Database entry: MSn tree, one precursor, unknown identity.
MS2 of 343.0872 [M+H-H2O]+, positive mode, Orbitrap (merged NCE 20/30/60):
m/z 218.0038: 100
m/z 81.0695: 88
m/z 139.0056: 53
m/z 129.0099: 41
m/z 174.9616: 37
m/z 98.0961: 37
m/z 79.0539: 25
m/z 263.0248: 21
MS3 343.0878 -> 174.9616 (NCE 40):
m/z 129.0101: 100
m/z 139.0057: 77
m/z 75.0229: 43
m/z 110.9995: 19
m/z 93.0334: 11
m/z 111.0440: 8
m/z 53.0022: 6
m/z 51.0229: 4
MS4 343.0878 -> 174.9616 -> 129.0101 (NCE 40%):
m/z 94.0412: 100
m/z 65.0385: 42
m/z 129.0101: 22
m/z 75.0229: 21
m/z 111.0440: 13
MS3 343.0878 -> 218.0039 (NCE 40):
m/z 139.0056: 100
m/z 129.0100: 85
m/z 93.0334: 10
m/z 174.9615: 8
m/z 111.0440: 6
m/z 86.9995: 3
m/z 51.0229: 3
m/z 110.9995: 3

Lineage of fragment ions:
C15H20ClN2O3S+ -(C9H16N2O)-> C6H4ClO2S+
C15H20ClN2O3S+ -(C7H11NO)-> C8H9ClNO2S+
1. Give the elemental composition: C15H21ClN2O4S
2. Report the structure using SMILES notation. CC(NS(=O)(=O)c1ccc(Cl)cc1)C(=O)NCC1(O)CCCC1
